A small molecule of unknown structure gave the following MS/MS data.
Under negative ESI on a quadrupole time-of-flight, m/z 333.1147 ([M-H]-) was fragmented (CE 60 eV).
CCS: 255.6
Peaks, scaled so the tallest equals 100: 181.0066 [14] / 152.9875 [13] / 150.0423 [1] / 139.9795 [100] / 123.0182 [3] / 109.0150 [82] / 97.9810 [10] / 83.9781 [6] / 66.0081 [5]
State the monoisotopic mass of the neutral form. 334.1212. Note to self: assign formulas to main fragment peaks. 152.9875 C4HN4OS-. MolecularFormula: C14H18N6O2S. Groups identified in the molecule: amide; thioether. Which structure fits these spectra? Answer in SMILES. Cc1nn2c(SCC(=O)NC(C3CC3)C3CC3)nnc2nc1O. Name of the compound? N-(dicyclopropylmethyl)-2-({7-hydroxy-6-methyl-[1,2,4]triazolo[4,3-b][1,2,4]triazin-3-yl}sulfanyl)acetamide.
